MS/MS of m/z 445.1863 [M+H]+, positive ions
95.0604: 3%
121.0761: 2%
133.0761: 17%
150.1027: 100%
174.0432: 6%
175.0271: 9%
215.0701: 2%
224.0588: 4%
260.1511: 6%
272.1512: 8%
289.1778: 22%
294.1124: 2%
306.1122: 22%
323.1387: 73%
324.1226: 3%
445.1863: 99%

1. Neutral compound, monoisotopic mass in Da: 444.1789
2. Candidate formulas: C20H25ClN8O2 (+0.3 ppm), C17H34ClN2O7P (-0.4 ppm), C20H39Cl2O2PS (+1.1 ppm), C18H26F6N4S (+1.8 ppm); 102 CHNOPSFCl formulas within 5 ppm
3. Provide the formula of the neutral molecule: C20H25ClN8O2
4. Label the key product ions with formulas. 323.1387 C14H20ClN6O+; 306.1122 C14H17ClN5O+; 289.1778 C14H21N6O+; 150.1027 C8H12N3+; 133.0761 C8H9N2+
5. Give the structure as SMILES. CCc1n[nH]c(C(=O)N2CC(NC(=O)CCc3cn[nH]c3)C(c3cnn(C)c3)C2)c1Cl
6. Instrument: Orbitrap ID-X
7. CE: 20% (normalized)
